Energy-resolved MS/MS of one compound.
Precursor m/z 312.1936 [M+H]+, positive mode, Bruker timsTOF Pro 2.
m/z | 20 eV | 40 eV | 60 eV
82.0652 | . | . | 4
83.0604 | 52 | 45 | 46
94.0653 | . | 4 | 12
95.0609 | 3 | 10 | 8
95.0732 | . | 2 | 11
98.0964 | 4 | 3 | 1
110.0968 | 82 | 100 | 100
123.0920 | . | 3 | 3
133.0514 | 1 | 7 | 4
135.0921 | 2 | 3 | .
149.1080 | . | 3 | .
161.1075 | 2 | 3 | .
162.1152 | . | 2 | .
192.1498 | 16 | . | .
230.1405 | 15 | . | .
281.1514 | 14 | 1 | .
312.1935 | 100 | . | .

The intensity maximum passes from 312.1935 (C16H22N7+) at low energy to 110.0968 (C7H12N+) at high energy.
List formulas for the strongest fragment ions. 281.1514 C15H17N6+; 230.1405 C12H16N5+; 192.1498 C11H18N3+; 110.0968 C7H12N+; 95.0732 C6H9N+; 95.0609 C5H7N2+; 94.0653 C6H8N+; 83.0604 C4H7N2+. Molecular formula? C16H21N7. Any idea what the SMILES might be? N#Cc1nccnc1NCC1CCCN(C)C1c1cncn1C.
